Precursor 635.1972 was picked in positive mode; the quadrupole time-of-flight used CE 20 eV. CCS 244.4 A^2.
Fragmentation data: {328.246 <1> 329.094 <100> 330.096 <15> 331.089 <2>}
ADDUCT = [2M+Na]+
FORMULA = C15H18N2O3S
